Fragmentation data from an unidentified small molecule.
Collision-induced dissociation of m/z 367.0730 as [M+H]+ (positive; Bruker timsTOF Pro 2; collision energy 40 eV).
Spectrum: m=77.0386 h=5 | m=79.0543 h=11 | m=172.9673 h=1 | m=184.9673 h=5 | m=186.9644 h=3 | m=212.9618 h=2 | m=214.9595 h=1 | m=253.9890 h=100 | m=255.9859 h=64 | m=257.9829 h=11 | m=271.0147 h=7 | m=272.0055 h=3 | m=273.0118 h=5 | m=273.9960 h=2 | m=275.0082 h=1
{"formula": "C16H16Cl2N4O2", "smiles": "c1(C(=O)NC2C=CC(CO)C2)nc(C)n(-c2c(Cl)cccc2Cl)n1"}
